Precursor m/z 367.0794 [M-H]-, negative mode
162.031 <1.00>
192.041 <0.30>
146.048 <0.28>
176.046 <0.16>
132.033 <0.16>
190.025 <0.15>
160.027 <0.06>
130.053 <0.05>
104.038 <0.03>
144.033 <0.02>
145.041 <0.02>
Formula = C16H12N6O5
Class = Organoheterocyclic compounds / Benzimidazoles
Smiles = O=[N+]([O-])c1ccc2nc(COCc3nc4ccc([N+](=O)[O-])cc4[nH]3)[nH]c2c1
Instrument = Orbitrap ID-X
Collision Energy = NCE 60%
